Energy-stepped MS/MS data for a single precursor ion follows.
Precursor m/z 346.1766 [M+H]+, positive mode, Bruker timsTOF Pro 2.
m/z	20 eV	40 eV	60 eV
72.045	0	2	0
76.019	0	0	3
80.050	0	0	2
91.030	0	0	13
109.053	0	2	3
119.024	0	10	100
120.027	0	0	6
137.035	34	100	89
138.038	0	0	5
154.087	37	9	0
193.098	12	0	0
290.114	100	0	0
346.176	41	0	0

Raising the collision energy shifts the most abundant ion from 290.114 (C14H16N3O4+) to 119.024 (C6H3N2O+).
Q: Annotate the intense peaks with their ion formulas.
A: 290.114 C14H16N3O4+; 193.098 C10H13N2O2+; 154.087 C8H12NO2+; 137.035 C6H5N2O2+; 119.024 C6H3N2O+; 91.030 C5H3N2+
Q: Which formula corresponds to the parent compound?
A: C18H23N3O4
Q: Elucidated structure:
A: CC(C)COc1ccc(NC(=O)N2CCOC(c3ccco3)C2)cn1
